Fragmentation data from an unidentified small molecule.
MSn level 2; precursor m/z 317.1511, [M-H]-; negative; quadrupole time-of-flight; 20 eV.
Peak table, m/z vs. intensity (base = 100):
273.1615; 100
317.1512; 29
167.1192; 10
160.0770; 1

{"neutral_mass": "318.1580", "precursor_ion": "C17H21N2O4-", "fragments": "273.1615 C16H21N2O2-; 167.1192 C9H15N2O-", "neutral_losses": "CO2 (carbon dioxide) to 273.1615", "formula": "C17H22N2O4", "rdbe": "8", "groups": "carboxylic acid; amide; tertiary amine; benzene ring; piperidine", "smiles": "O=C(O)c1cccc2c1OCCN(CC(=O)N1CCCCC1)C2", "name": "4-[2-oxo-2-(piperidin-1-yl)ethyl]-2,3,4,5-tetrahydro-1,4-benzoxazepine-9-carboxylic acid"}
